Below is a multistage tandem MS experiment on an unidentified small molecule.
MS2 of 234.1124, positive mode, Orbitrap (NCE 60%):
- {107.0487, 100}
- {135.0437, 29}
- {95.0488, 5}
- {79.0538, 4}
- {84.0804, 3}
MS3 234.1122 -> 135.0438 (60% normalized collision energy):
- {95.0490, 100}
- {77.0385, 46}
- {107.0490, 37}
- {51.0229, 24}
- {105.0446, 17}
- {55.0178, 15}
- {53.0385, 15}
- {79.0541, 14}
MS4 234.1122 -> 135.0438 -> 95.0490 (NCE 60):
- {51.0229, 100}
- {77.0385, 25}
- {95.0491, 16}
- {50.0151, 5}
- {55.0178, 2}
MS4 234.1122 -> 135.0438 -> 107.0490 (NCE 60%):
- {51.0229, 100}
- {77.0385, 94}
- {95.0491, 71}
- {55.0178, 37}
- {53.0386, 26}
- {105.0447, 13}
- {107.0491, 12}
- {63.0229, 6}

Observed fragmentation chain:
C13H16NO3+ -(C5H9NO)-> C8H7O2+ -(C2O)-> C6H7O+
C13H16NO3+ -(C5H9NO)-> C8H7O2+ -(CO)-> C7H7O+
State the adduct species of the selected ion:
[M+H]+
What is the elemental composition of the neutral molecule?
C13H15NO3
Chemical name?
4-[(2-oxopiperidin-1-yl)methyl]benzoic acid
Annotation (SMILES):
O=C(O)c1ccc(CN2CCCCC2=O)cc1
